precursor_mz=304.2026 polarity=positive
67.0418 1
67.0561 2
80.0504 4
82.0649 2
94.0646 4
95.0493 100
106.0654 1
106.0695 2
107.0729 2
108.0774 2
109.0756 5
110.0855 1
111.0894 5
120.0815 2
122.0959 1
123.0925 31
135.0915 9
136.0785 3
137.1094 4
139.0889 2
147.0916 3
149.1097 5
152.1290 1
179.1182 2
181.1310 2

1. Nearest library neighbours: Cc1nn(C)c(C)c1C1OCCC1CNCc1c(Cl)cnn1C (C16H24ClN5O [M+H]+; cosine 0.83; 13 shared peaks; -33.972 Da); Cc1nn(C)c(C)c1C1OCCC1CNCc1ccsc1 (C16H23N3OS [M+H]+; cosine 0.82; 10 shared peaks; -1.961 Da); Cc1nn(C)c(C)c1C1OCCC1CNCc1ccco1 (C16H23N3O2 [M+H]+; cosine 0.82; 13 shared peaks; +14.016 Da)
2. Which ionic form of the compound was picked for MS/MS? [M+H]+
3. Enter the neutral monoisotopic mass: 303.1947
4. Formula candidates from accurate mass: C17H25N3O2 (+2.1 ppm), C16H30ClNO2 (-3.9 ppm), C12H26ClN7 (+5.0 ppm), C10H22FN9O (+7.2 ppm); 10 CHNOPSFCl formulas within 10 ppm
5. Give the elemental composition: C17H25N3O2
6. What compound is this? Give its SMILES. c1(C2OCCC2CNCc2ccoc2C)c(C)nn(C)c1C
7. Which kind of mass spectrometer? Bruker timsTOF Pro 2
8. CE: 60 eV
9. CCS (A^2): 168.5
